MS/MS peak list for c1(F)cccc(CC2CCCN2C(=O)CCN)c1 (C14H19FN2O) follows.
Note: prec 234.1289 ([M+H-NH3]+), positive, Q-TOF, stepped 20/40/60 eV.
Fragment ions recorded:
70.065 ... 3,
83.029 ... 14,
103.055 ... 4,
109.045 ... 100,
115.054 ... 14,
123.062 ... 3,
133.045 ... 14,
135.061 ... 23,
146.053 ... 7,
147.061 ... 4,
148.068 ... 2,
161.078 ... 7,
163.092 ... 8,
178.102 ... 6,
206.098 ... 19,
234.129 ... 79
Ion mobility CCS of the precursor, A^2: 147.1
